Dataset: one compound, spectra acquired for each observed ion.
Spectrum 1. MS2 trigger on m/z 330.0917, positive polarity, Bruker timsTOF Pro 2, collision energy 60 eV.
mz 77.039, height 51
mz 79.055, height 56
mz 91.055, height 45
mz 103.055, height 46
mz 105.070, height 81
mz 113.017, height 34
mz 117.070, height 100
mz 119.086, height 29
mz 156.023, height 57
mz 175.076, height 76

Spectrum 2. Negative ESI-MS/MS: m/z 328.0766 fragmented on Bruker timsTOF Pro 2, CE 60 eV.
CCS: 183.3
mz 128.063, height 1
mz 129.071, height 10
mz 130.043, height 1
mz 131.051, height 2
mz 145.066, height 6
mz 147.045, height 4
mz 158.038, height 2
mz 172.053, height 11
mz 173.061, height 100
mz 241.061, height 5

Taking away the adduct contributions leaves 329.0844 from 330.0917 as [M+H]+; 329.0839 from 328.0766 as [M-H]-.
Formula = C16H15N3O3S
Fragments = from the [M-H]- precursor, 173.061 C11H9O2-, 145.066 C10H9O-, 129.071 C10H9-
Smiles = CCc1nnc(NC(=O)c2cc(=O)c3c(C)cc(C)cc3o2)s1
